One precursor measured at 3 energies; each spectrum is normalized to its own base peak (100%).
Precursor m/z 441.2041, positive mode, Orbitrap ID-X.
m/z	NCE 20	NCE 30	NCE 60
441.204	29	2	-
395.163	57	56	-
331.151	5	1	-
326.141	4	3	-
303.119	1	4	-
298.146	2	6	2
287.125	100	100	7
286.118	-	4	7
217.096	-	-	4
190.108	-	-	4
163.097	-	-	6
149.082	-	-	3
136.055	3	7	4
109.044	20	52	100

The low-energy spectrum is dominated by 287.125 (C13H15N6O2+), the high-energy spectrum by 109.044 (C7H6F+).
ADDUCT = [M+H]+
FRAGMENTS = 395.163 C20H20FN6O2+; 287.125 C13H15N6O2+; 109.044 C7H6F+
FORMULA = C22H25FN6O3
SMILES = CCOCCn1c(=O)c2c(nc(-n3nc(C)cc3C)n2Cc2ccccc2F)n(C)c1=O
